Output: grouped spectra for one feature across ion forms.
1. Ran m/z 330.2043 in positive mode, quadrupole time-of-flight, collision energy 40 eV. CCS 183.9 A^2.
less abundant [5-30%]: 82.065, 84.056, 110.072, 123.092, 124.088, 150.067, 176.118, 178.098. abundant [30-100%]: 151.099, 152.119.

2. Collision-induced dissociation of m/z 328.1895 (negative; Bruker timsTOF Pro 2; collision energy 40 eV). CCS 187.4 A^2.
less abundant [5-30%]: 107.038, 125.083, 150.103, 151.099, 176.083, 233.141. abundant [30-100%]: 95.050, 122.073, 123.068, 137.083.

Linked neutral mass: 329.1970 from 330.2043 as [M+H]+, 329.1968 from 328.1895 as [M-H]-
So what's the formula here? C16H23N7O. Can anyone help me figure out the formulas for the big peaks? from the [M-H]- precursor, 233.141 C12H17N4O-, 151.099 C7H11N4-, 137.083 C6H9N4-, 123.068 C5H7N4-, 122.073 C6H8N3-. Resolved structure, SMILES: CCn1nc(NC(=O)C2Cn3c(C)nnc3CN2C)cc1C1CC1.
